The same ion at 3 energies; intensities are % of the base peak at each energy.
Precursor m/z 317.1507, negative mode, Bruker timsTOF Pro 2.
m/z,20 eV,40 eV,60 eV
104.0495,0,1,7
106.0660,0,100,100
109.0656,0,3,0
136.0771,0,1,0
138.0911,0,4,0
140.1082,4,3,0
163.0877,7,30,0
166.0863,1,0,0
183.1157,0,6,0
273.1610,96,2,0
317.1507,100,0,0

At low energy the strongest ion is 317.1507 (C17H21N2O4-), but at high energy 106.0660 (C7H8N-) outgrows it.
Fragmented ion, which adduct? [M-H]-. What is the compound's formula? C17H22N2O4. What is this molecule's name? 2-methyl-5-[2-(2-oxoazocan-1-yl)acetamido]benzoic acid. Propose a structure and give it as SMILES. Cc1ccc(NC(=O)CN2CCCCCCC2=O)cc1C(=O)O.
